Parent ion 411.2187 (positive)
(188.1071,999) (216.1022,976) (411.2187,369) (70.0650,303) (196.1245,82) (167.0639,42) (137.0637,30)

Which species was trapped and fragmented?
[M+H]+
Formula:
C23H27FN4O2
Determine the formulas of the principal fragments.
216.1022 C13H14NO2+; 196.1245 C10H15FN3+; 188.1071 C12H14NO+; 137.0637 C8H8FN+; 70.0650 C4H8N+
Informative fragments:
70.0650 = pyrrolinium (proline/pyrrolidine immonium)
Write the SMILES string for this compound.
O=C(C1CCCN1C(=O)Cc1ccccc1)N1CCCN(c2ncccc2F)CC1
Proper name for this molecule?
1-{2-[4-(3-fluoropyridin-2-yl)-1,4-diazepane-1-carbonyl]pyrrolidin-1-yl}-2-phenylethan-1-one
Which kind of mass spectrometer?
Orbitrap ID-X
Which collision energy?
NCE 20%
